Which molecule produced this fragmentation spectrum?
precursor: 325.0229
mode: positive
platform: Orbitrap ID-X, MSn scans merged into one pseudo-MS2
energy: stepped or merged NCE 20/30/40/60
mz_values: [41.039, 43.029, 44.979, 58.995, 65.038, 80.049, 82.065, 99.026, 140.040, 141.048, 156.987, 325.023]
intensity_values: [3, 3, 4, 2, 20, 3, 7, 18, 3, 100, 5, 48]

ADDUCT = [M+H]+
NEUTRAL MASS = 324.0158
FRAGMENTS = 156.987 C7H6ClS+; 141.048 C6H9N2S+; 44.979 CHS+
FORMULA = C14H13ClN2OS2
RDBE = 9
SMILES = O=C(CSc1ccc(Cl)cc1)Nc1nc2c(s1)CCC2
